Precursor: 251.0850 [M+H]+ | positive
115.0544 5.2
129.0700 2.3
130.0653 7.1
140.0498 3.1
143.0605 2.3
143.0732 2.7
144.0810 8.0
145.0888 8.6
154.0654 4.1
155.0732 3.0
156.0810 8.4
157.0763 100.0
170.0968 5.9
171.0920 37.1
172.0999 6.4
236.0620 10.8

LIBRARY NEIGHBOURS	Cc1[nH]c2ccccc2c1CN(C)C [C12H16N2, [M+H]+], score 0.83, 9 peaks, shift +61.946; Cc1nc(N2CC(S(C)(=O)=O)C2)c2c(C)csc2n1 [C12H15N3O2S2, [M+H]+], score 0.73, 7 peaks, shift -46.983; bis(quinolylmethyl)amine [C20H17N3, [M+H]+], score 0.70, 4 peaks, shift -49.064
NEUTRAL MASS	250.0776
FORMULA	C12H14N2O2S
FRAGMENTS	236.0620 C11H12N2O2S+; 170.0968 C12H12N+; 156.0810 C11H10N+; 155.0732 C11H9N+; 154.0654 C11H8N+
CLASS	Naphthalenes / Naphthalene sulfonic acids and derivatives
GROUPS	aniline nitrogen, sulfonamide, benzene ring
NAME	Dansylamide
SMILES	CN(C)c1cccc2c(S(N)(=O)=O)cccc12
INSTRUMENT	Orbitrap ID-X
COLLISION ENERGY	NCE 60
